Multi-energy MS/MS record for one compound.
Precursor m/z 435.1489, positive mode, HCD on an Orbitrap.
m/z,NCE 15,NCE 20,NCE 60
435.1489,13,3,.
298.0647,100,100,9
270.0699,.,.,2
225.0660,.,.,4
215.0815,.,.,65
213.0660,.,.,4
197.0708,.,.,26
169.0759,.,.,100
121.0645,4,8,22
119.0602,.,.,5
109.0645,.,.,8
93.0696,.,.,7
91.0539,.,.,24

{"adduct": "[M+H]+", "fragments": "298.0647 C15H12N3O2S+, 121.0645 C8H9O+, 91.0539 C7H7+", "formula": "C23H22N4O3S", "smiles": "COc1ccccc1CNC(=O)CSc1nc2c(-c3ccccc3)c[nH]c2c(=O)n1C"}
